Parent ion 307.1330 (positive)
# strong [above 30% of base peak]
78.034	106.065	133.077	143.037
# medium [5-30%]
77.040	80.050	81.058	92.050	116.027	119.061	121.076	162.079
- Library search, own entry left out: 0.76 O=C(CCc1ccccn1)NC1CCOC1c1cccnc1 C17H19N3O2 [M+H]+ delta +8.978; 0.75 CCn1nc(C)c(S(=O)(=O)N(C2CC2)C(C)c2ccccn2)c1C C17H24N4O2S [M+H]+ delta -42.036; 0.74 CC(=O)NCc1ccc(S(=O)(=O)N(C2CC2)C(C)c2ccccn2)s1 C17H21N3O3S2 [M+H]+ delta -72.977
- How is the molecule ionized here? [M+H]+
- Possible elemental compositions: C20H18O3 (+0.4 ppm), C12H19F5O3 (+0.9 ppm), C7H21Cl2FN8 (+2.3 ppm), C15H19ClN4O (+3.2 ppm), C13H15FN6O2 (+5.5 ppm); 43 CHNOPSFCl formulas within 10 ppm
- Which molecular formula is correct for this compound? C15H19ClN4O
- What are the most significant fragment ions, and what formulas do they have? 143.037 C6H8ClN2+, 106.065 C7H8N+, 78.034 C5H4N+
- Proposed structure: Cc1nn(CC(=O)N(C)C(C)c2ccccn2)c(C)c1Cl
- MS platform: Bruker timsTOF Pro 2
- Energy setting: 60 eV
- CCS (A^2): 167.3
